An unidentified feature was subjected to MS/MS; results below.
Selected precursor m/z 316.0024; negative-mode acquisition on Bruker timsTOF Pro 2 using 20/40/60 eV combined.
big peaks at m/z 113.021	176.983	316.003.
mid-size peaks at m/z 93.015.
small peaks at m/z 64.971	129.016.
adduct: [M-H]-
formula: C13H10ClF2NO2S
name: N-[(2-chlorophenyl)methyl]-3,4-difluorobenzene-1-sulfonamide
smiles: O=S(=O)(NCc1ccccc1Cl)c1ccc(F)c(F)c1
